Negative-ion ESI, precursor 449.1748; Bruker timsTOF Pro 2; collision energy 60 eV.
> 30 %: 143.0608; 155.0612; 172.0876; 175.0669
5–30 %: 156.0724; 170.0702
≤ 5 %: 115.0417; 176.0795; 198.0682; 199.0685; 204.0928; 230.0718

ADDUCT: [M+HCOO]-
FORMULA: C22H21FN6O
SMILES: Cc1nccn1-c1ccc(CNC(=O)NCc2ccc(-c3ccn[nH]3)cc2)cc1F
